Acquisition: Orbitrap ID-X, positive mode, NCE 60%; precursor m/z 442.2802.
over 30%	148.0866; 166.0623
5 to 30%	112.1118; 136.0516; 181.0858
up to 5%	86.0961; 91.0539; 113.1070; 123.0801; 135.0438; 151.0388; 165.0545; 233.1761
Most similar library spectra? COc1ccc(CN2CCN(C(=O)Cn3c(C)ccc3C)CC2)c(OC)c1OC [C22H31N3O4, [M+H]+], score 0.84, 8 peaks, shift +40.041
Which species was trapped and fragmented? [M+H]+
Monoisotopic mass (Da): 441.2740
What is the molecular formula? C24H35N5O3
Annotate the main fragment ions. 181.0858 C10H13O3+, 148.0866 C8H10N3+, 112.1118 C7H14N+
Structurally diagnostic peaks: 91.0539 = benzyl/tropylium
SMILES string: C(CC)N1CCN(c2ncc3c(n2)CCN(Cc2ccc(OC)c(OC)c2OC)C3)CC1
Molecule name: 1-PROPYL-4-{6-[(2,3,4-TRIMETHOXYPHENYL)METHYL]-5H,6H,7H,8H-PYRIDO[4,3-D]PYRIMIDIN-2-YL}PIPERAZINE
